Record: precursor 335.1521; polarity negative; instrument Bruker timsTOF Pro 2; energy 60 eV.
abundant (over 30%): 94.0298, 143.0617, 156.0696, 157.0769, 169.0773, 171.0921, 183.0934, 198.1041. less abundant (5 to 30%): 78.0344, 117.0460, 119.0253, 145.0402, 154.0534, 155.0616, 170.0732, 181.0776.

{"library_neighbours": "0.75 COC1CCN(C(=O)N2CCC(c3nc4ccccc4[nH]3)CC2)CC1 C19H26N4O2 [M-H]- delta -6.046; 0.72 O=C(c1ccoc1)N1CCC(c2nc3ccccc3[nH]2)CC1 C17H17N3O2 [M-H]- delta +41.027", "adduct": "[M-H]-", "formula": "C19H20N4O2", "fragments": "156.0696 C10H8N2-; 143.0617 C9H7N2-; 94.0298 C5H4NO-", "smiles": "c1ccc(C(=O)N2CCC(c3nc4ccccc4[nH]3)CC2)c(OC)n1", "name": "2-[1-(2-methoxypyridine-3-carbonyl)piperidin-4-yl]-1H-1,3-benzodiazole"}
